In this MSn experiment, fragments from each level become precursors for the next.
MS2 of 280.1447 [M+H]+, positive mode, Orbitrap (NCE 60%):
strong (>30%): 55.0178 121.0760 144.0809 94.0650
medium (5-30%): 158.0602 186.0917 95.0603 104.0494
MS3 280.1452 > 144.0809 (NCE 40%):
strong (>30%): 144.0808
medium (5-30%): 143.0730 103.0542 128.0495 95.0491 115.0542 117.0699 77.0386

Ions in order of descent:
C17H18N3O+ -(C7H8N2O)-> C10H10N+
1. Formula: C17H17N3O
2. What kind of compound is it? N-alkylindoles
3. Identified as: Ramosetron
4. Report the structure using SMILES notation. Cn1cc(C(=O)C2CCc3nc[nH]c3C2)c2ccccc21
